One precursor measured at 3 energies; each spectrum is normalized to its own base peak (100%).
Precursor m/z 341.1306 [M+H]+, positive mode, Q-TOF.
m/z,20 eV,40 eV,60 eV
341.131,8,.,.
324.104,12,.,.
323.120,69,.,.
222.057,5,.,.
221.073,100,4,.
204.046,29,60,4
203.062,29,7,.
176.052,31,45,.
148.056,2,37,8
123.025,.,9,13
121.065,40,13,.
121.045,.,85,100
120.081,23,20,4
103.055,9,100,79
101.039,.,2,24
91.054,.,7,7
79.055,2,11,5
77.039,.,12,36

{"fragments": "324.104 C19H15FNO3+; 323.120 C19H16FN2O2+; 221.073 C11H10FN2O2+; 204.046 C11H7FNO2+; 203.062 C11H8FN2O+; 176.052 C10H7FNO+; 148.056 C9H7FN+; 120.081 C8H10N+", "formula": "C19H17FN2O3", "smiles": "O=C(Cc1coc(-c2ccc(F)cc2)n1)NC(CO)c1ccccc1"}
